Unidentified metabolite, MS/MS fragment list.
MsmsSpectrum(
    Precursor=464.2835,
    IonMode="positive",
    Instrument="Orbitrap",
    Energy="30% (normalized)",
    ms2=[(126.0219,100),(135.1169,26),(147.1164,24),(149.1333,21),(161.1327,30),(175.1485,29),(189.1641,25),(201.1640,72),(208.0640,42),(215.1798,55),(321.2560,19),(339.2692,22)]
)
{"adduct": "[M+H-2H2O]+", "neutral_mass": "499.2968", "precursor_ion": "C26H42NO4S+", "formula": "C26H45NO6S", "rdbe": "5", "class": "Bile acids, alcohols and derivatives", "groups": "amide, alcohol, sulfonic acid, steroid-type tetracycle", "smiles": "CC(CCC(=O)NCCS(=O)(=O)O)C1CCC2C3C(O)CC4CC(O)CCC4(C)C3CCC12C"}
